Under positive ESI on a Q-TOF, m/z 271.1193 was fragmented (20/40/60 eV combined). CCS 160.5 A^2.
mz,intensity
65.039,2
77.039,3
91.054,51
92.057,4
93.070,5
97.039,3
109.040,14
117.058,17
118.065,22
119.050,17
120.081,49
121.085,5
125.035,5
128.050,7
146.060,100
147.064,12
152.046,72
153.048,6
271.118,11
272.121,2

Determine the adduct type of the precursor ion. [M+H]+
Write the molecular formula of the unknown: C14H14N4O2
2D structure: Cn1ccnc(NC(=O)N2Cc3ccccc3C2)c1=O
